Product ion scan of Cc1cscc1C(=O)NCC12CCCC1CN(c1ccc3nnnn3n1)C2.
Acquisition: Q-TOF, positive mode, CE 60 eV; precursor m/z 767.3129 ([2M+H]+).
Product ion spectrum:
>30% at m/z 125.006; 328.148; 384.161.
5-30% at m/z 146.084; 160.112; 174.117; 175.124; 187.123; 203.129.
<5% at m/z 159.094.
